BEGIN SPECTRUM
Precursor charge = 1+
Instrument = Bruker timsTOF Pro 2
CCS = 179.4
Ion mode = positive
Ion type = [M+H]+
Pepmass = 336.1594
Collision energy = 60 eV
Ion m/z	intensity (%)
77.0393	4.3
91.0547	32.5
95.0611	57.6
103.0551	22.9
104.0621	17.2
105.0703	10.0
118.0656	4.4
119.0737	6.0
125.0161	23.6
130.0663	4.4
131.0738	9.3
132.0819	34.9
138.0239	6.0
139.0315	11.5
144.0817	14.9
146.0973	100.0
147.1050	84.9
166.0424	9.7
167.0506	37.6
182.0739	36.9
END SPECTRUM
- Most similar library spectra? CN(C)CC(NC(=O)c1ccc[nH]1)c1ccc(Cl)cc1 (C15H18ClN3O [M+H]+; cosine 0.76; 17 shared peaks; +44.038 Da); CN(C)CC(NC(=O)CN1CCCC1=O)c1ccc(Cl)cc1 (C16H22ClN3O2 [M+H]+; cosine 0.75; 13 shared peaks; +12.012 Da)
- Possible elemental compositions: C13H23ClFN5O2 (-0.9 ppm), C16H22ClN5O (+2.5 ppm), C15H27Cl2N3O (-3.0 ppm), C10H23F2N3O7 (+5.1 ppm); 43 CHNOPSFCl formulas within 10 ppm
- Which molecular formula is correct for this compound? C16H22ClN5O
- Key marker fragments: 125.0161 = chlorobenzyl; 91.0547 = benzyl/tropylium
- Calc. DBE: 8
- What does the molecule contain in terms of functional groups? tertiary amine; urea; benzene ring; pyrazole; aryl chloride
- Report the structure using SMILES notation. CN(C)CC(NC(=O)NCc1ccnn1C)c1ccc(Cl)cc1
- Compound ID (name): 1-[1-(4-chlorophenyl)-2-(dimethylamino)ethyl]-3-[(1-methyl-1H-pyrazol-5-yl)methyl]urea
